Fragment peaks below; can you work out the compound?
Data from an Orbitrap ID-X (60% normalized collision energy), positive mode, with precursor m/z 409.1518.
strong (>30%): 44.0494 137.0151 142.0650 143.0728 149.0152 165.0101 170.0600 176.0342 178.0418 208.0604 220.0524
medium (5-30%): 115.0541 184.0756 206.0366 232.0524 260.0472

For [M+H]+ the neutral molecule weighs 409.1518 - 1.0073 = 408.1445.
Mass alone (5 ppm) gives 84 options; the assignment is C20H25ClN2O5, error -1.7 ppm, RDBE 9.
Working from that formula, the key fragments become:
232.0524 C13H11ClNO+, loss of C7H15NO4
220.0524 C12H11ClNO+, loss of C8H15NO4
208.0604 C10H10NO4+, loss of C10H16ClNO
206.0366 C11H9ClNO+, loss of C9H17NO4
178.0418 C10H9ClN+, loss of C10H17NO5
170.0600 C11H8NO+, loss of C9H18ClNO4
143.0728 C10H9N+, loss of C10H17ClNO5
142.0650 C10H8N+, loss of C10H18ClNO5
44.0494 C2H6N+, loss of C18H20ClNO5
The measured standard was Levamlodipine (C20H25ClN2O5), SMILES CCOC(=O)C1=C(COCCN)NC(C)=C(C(=O)OC)C1c1ccccc1Cl.
A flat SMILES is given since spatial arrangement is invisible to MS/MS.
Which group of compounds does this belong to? Pyridines and derivatives / Hydropyridines
